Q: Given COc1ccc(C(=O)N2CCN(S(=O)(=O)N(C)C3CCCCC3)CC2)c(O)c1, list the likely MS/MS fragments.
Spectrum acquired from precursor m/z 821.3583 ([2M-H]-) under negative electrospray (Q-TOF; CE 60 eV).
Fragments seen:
147.0216 3
166.0498 2
233.0933 100
260.1436 13
CCS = 271.2
